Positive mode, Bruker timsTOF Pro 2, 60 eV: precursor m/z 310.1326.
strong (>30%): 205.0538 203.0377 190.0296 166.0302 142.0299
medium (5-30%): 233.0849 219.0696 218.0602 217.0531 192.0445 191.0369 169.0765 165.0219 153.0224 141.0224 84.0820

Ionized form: [M+H]+. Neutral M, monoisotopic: 309.1244. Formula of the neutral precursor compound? C15H20ClN3O2. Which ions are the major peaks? 205.0538 C11H10ClN2+, 203.0377 C11H8ClN2+, 191.0369 C10H8ClN2+, 153.0224 C7H6ClN2+, 142.0299 C9H4NO+. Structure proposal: C1CCC(=O)NC(C(=O)Nc2cc(Cl)ccc2NCC)C1.
